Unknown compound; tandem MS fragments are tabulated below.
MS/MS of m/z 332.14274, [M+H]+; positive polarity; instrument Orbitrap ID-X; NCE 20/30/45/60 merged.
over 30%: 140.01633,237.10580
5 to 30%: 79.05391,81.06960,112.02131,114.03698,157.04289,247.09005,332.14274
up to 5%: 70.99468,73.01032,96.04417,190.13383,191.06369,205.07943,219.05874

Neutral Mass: 331.1354
Fragments: 237.10580 C12H17N2OS+; 157.04289 C6H9N2OS+; 140.01633 C6H6NOS+
Formula: C17H21N3O2S
Groups: amide, pyridine, thiazole
Smiles: Cc1nc(C)c(C(=O)NC2CCC(Oc3ccccn3)CC2)s1
